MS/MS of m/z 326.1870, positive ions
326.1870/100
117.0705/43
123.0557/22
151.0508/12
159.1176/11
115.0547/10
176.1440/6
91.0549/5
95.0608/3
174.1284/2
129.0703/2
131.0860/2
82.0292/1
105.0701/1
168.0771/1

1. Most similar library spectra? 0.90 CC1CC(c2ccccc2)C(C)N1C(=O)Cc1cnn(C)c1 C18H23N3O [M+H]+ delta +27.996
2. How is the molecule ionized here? [M+H]+
3. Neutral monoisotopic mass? 325.1790
4. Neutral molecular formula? C19H23N3O2
5. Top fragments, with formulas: 159.1176 C12H15+, 151.0508 C7H7N2O2+, 123.0557 C6H7N2O+, 117.0705 C9H9+, 115.0547 C9H7+
6. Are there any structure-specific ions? 91.0549 = benzyl/tropylium
7. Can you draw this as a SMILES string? CCCC1c2ccccc2CCN1C(=O)c1nc(C)c(C)[nH]c1=O
8. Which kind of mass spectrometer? Bruker timsTOF Pro 2
9. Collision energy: stepped 20/40/60 eV
10. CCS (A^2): 178.8
